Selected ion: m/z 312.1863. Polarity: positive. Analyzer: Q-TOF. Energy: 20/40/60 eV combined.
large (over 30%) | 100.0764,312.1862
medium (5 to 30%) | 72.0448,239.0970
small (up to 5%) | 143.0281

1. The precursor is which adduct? [M+H]+
2. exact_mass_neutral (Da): 311.1780
3. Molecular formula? C14H25N5OS
4. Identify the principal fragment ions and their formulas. 239.0970 C10H15N4OS+; 100.0764 C5H10NO+; 72.0448 C3H6NO+
5. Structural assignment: CCN(CC)C(=O)N1CCN(c2nc(C(C)C)ns2)CC1
6. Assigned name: N,N-diethyl-4-[3-(propan-2-yl)-1,2,4-thiadiazol-5-yl]piperazine-1-carboxamide
